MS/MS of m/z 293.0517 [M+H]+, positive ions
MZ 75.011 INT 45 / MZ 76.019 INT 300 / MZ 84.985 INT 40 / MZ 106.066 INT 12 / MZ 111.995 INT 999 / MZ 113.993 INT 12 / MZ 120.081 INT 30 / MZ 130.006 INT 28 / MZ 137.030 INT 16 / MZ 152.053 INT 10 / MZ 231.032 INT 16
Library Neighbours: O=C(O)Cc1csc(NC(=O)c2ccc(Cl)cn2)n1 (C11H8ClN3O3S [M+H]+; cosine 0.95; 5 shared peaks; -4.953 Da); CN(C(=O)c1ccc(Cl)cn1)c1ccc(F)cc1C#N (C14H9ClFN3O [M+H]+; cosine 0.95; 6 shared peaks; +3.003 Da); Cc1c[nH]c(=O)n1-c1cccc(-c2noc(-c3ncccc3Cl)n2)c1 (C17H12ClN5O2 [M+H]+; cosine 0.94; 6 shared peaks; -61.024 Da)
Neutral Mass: 292.0437
Formula: C14H13ClN2OS
Fragments: 111.995 C5H3ClN+, 76.019 C5H2N+, 75.011 C5HN+
Rdbe: 9
Groups: amide, thioether, benzene ring, pyridine, aryl chloride
Smiles: CSc1cccc(N(C)C(=O)c2cc(Cl)ccn2)c1
Instrument: Bruker timsTOF Pro 2
Collision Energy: 60 eV
Ccs: 163.5
